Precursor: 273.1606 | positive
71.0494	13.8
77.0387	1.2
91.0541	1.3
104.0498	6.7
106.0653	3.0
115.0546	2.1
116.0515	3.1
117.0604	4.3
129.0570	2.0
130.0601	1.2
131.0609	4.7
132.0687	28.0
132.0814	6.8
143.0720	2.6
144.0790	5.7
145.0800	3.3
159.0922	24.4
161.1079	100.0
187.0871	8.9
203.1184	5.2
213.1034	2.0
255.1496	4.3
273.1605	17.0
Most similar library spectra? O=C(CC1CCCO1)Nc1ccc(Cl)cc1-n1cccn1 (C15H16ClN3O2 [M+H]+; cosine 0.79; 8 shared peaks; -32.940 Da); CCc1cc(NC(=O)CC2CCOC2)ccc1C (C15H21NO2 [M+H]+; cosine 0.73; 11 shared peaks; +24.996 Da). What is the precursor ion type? [M+H]+. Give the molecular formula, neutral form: C16H20N2O2. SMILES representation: CCn1ccc2cc(NC(=O)CC3CCCO3)ccc21. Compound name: N-(1-ethyl-1H-indol-5-yl)-2-(oxolan-2-yl)acetamide. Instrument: Bruker timsTOF Pro 2. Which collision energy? 20/40/60 eV combined. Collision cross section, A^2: 168.2.
